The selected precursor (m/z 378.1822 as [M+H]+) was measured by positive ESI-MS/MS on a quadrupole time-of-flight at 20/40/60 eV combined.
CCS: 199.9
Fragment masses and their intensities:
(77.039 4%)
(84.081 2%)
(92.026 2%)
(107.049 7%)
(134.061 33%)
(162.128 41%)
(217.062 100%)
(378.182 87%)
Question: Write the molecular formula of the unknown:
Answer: C22H23N3O3
Question: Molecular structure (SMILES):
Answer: COc1ccc(-n2cc(O)c(C(=O)N3CCC(c4ccccc4)CC3)n2)cc1
